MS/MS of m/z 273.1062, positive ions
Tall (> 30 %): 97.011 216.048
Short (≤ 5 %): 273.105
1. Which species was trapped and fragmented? [M+H]+
2. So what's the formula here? C15H16N2OS
3. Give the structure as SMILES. O=C(NC1CC1)c1ccc(NCc2cccs2)cc1
4. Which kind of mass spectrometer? Bruker timsTOF Pro 2
5. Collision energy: stepped 20/40/60 eV
6. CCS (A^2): 236.0
